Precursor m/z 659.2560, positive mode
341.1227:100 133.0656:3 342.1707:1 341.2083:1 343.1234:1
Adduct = [2M+Na]+
Neutral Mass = 318.1326
Formula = C13H20F2N4OS
Instrument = Bruker timsTOF Pro 2
Collision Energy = 20/40/60 eV combined
